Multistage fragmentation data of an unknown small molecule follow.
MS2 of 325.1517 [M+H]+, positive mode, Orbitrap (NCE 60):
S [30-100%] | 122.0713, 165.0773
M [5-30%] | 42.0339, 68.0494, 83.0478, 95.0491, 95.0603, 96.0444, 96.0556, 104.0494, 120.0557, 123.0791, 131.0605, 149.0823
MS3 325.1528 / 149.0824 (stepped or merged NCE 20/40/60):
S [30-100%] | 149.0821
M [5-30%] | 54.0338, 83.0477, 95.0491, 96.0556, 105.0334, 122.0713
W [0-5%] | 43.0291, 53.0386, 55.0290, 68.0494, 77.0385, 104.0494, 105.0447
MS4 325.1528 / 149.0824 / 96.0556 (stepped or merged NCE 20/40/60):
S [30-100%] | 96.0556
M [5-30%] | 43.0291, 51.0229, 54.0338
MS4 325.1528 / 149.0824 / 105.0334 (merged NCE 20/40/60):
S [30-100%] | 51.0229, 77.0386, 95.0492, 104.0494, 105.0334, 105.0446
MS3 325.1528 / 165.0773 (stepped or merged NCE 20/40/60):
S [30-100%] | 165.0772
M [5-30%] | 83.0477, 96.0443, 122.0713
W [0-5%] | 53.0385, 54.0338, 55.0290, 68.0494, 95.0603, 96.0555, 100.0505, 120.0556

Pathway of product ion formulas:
C15H17N8O+, minus C8H8N4O gives C7H9N4+, minus C3H3N gives C4H6N3+
C15H17N8O+, minus C8H8N4 gives C7H9N4O+
- What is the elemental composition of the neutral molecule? C15H16N8O
- Top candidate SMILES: O=C(Cn1nnc(-c2ccccc2)n1)NC1CCc2ncnn2C1
- What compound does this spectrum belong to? 2-(5-phenyl-2H-1,2,3,4-tetrazol-2-yl)-N-{5H,6H,7H,8H-[1,2,4]triazolo[1,5-a]pyridin-6-yl}acetamide
